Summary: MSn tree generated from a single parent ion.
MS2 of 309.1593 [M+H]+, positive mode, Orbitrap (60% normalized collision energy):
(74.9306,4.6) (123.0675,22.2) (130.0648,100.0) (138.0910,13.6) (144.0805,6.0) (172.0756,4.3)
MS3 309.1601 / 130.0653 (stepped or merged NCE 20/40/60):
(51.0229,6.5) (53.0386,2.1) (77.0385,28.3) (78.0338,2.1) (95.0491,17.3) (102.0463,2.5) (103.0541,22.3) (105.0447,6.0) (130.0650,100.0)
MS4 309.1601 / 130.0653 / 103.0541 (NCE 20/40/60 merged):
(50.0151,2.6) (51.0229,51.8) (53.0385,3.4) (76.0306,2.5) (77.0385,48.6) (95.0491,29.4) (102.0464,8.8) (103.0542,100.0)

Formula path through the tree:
C19H21N2O2+, minus C10H13NO2 gives C9H8N+, minus CHN gives C8H7+
Which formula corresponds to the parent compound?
C19H20N2O2
Resolved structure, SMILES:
c1cc2c(CCC(=O)Nc3cc(C)ccc3OC)cccc2[nH]1
Which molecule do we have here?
3-(1H-INDOL-4-YL)-N-(2-METHOXY-5-METHYLPHENYL)PROPANAMIDE
